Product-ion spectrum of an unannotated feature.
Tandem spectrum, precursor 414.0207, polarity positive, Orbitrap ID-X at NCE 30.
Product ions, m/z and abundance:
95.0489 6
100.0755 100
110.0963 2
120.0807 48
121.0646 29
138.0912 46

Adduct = [M+H]+
Formula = C16H17BrClN3O3
Np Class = Alkaloids / Anthranilic acid alkaloids
Groups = ketone; alcohol; secondary amine; benzene ring; piperidine; pyrimidine; aryl chloride
Name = Halofuginone
Smiles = O=C(CC1NCCCC1O)Cn1cnc2cc(Br)c(Cl)cc2c1=O
Reported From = Hydrangea febrifuga
